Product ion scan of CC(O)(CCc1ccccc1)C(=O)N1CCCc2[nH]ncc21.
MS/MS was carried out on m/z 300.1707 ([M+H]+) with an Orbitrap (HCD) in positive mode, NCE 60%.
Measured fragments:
      m/e       int
   91.054       100
   97.076        32
   96.056        26
  124.087        25
   70.065        18
  107.061        11
